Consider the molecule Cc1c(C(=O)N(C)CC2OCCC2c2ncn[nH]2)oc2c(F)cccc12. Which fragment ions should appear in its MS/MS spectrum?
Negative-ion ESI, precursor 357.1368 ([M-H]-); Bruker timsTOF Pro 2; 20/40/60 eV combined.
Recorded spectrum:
MZ | Abund | annotation
:-: | :-: | :-:
95.0285 | 6 | 
107.0488 | 3 | 
120.0570 | 18 | C6H6N3-
121.0438 | 13 | 
121.0478 | 9 | C8H6F-
149.0406 | 20 | C9H6FO-
206.0622 | 22 | C11H9FNO2-
307.1072 | 3 | 
307.1212 | 15 | 
337.1337 | 25 | C18H17N4O3-
357.1382 | 100 | C18H18FN4O3-
CCS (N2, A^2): 189.2
